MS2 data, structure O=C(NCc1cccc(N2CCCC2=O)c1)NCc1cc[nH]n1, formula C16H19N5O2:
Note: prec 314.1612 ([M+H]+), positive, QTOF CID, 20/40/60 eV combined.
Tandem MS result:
strong (>30%): 81.0456 [C4H5N2+] 98.0718 [C4H8N3+]
medium (5-30%): 174.0921 [C11H12NO+]
weak (<5%): 146.0973 [C10H12N+] 91.0549 [C7H7+] 118.0661 [C8H8N+] 119.0732 [C8H9N+]
Ion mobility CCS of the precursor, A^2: 169.1
